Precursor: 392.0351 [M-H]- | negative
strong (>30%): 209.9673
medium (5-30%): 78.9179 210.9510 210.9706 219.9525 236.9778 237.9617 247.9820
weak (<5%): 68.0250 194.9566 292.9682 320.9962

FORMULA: C15H16BrN5O3
FRAGMENTS: 320.9962 C12H10BrN4O2-, 292.9682 C10H6BrN4O2-, 236.9778 C8H6BrN4-, 219.9525 C8H3BrN3-, 78.9179 Br-
GROUPS: amide, benzene ring, aryl bromide
NAME: 2-[(1-acetylazetidin-3-yl)oxy]-N-[5-bromo-2-(1H-1,2,4-triazol-1-yl)phenyl]acetamide
SMILES: CC(=O)N1CC(OCC(=O)Nc2cc(Br)ccc2-n2cncn2)C1
INSTRUMENT: Bruker timsTOF Pro 2
COLLISION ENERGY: 40 eV
CCS: 194.1
